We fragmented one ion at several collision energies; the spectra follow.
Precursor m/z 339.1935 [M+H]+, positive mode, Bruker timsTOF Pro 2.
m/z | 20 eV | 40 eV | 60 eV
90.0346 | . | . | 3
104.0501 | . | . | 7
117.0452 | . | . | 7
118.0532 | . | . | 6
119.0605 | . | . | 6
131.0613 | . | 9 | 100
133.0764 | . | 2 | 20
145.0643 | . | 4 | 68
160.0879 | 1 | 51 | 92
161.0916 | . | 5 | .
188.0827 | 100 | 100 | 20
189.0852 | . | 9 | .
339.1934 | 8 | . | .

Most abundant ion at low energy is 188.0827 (C10H10N3O+); at high energy it is 131.0613 (C8H7N2+).
Question: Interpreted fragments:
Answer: 188.0827 C10H10N3O+, 160.0879 C9H10N3+, 133.0764 C8H9N2+, 131.0613 C8H7N2+
Question: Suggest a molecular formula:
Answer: C18H22N6O
Question: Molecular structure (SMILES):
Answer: CN(C)c1nc2cc(C(=O)N3CCCCC3c3cc[nH]n3)ccc2[nH]1
